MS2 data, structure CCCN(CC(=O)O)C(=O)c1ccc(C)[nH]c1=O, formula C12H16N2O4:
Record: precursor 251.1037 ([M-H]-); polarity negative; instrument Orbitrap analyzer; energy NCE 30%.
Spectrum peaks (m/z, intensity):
108.0450 [5] [C6H6NO-] 116.0712 [32] [C5H10NO2-] 152.0347 [11] 163.0507 [4] [C8H7N2O2-] 164.0585 [17] [C8H8N2O2-] 166.0867 [4] 205.0975 [3] [C11H13N2O2-] 207.1131 [100] [C11H15N2O2-].
